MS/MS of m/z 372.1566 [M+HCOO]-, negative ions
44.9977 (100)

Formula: C18H21N3O3
Smiles: O=C(C1CC(=O)N(c2ccccc2)C1)N1CCN(C2CC2)C(=O)C1
Name: 1-cyclopropyl-4-(5-oxo-1-phenylpyrrolidine-3-carbonyl)piperazin-2-one
Instrument: Orbitrap ID-X
Collision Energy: NCE 60
